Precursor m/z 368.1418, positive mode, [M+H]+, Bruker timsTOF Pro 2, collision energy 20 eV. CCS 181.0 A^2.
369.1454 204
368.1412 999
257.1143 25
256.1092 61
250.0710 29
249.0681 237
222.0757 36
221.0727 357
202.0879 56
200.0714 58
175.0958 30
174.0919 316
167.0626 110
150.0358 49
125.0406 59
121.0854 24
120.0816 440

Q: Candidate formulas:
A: C11H21N5O9 (+1.6 ppm), C20H18FN3O3 (+3.6 ppm), C13H21N9S2 (-4.4 ppm), C16H17N9S (+4.8 ppm), C16H22F4NO2P (+5.7 ppm); 87 CHNOPSFCl formulas within 10 ppm
Q: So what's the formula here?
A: C20H18FN3O3
Q: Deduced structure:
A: Cc1ccc(N2CC(c3nc(COc4cccc(F)c4)no3)CC2=O)cc1
